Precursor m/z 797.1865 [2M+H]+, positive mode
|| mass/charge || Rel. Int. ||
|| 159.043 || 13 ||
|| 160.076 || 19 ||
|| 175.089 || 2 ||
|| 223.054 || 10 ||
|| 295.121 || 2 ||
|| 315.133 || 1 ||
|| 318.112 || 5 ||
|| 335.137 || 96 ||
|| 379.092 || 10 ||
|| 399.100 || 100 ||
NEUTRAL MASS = 398.0912
FORMULA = C18H17F3N2O3S
SMILES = O=C1Cc2ccccc2N1CCNS(=O)(=O)Cc1cccc(C(F)(F)F)c1
INSTRUMENT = Bruker timsTOF Pro 2
COLLISION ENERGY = 40 eV
CCS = 243.9
